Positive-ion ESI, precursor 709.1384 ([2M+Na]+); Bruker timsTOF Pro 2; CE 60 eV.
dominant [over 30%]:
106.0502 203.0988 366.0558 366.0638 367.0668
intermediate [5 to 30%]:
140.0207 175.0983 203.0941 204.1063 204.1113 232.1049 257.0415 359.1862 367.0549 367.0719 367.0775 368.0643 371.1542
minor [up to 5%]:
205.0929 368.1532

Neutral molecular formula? C15H13N5O3S. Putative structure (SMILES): Cc1c(NC(=O)c2cnc(-c3ccc4c(c3)OCO4)s2)nnn1C.
